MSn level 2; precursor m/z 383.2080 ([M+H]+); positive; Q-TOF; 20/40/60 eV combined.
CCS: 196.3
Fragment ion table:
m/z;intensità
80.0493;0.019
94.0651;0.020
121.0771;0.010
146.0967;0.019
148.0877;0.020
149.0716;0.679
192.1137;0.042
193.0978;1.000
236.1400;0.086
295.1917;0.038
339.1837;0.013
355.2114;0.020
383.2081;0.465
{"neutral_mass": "382.2005", "precursor_ion": "C21H27N4O3+", "fragments": "236.1400 C12H18N3O2+, 193.0978 C10H13N2O2+, 149.0716 C8H9N2O+", "formula": "C21H26N4O3", "rdbe": "11", "smiles": "Cc1ccc(N2CCN(C(=O)c3nn(C)c4c3CC(C)OC4C)CC2=O)cc1"}
